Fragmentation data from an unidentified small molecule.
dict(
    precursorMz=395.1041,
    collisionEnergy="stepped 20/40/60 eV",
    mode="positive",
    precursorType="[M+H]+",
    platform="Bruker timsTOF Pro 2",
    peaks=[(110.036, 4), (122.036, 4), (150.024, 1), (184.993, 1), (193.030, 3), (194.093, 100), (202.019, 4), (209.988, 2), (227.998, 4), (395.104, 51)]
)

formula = C18H20Cl2N4O2
smiles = O=C(Nc1ccnn1CC1CCOC1)N1CCc2cc(Cl)cc(Cl)c2C1
name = 6,8-dichloro-N-{1-[(oxolan-3-yl)methyl]-1H-pyrazol-5-yl}-1,2,3,4-tetrahydroisoquinoline-2-carboxamide
